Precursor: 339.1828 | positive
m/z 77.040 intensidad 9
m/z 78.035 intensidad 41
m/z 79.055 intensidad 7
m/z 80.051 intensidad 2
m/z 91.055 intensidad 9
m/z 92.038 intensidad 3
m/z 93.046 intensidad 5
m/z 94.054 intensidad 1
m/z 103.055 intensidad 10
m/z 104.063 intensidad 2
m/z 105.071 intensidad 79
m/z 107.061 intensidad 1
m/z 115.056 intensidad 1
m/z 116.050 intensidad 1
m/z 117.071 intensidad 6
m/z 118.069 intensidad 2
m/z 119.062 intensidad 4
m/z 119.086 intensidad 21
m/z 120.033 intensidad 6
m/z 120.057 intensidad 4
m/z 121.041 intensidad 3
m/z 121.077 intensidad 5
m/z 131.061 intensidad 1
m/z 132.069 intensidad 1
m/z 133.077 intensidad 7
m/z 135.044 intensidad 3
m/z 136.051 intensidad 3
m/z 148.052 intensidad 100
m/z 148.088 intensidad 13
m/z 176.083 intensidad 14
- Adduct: [M+H]+
- Possible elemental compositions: C19H22N4O2 (+3.7 ppm), C11H27ClN8S (-3.7 ppm), C15H28ClFN2O3 (-5.1 ppm), C14H20F2N8 (-7.0 ppm), C13H27FN4O3S (-9.7 ppm); 36 CHNOPSFCl formulas within 10 ppm
- Molecular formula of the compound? C19H22N4O2
- Top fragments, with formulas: 176.083 C9H10N3O+; 148.088 C8H10N3+; 148.052 C7H6N3O+; 119.086 C9H11+; 105.071 C8H9+; 103.055 C8H7+; 91.055 C7H7+; 78.035 C5H4N+
- Assigned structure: c1cc(C)ccc1CCC(=O)NCCCn1nc2ccccn2c1=O
- Which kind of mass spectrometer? Bruker timsTOF Pro 2
- CE: 60 eV
